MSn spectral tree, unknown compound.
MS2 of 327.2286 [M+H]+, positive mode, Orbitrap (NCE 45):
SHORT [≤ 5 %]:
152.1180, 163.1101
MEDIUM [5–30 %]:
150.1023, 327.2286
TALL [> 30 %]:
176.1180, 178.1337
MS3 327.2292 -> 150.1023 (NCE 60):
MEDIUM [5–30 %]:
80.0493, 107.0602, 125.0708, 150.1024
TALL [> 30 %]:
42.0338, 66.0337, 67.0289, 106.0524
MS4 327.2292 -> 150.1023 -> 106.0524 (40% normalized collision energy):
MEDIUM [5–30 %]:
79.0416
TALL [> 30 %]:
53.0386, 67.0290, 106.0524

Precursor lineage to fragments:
C18H27N6+ -(C10H15N3)-> C8H12N3+ -(C2H6N)-> C6H6N2+
Question: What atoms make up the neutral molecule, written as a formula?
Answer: C18H26N6
Question: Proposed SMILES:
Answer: CCc1c(C)nc(C)nc1N1CCN(c2nc(C)cc(C)n2)CC1
